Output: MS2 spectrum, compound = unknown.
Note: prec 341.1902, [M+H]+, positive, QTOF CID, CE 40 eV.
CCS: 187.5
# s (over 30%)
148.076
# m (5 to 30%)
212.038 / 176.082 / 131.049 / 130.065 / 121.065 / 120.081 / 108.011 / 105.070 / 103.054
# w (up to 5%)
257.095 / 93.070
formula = C17H28N2O3S
smiles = O=C(NC(C)C(C)(C)C)C(C)c1ccc(S(=O)(=O)N(C)C)cc1
